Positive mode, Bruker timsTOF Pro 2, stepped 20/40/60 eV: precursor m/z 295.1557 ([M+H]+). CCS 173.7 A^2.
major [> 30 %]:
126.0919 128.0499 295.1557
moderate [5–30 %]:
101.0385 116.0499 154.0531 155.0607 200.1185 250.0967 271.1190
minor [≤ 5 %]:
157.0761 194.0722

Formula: C17H18N4O
Groups: tertiary amine, benzene ring, pyridine
Smiles: CN(C)CC1(c2nc(-c3cccc4ncccc34)no2)CC1
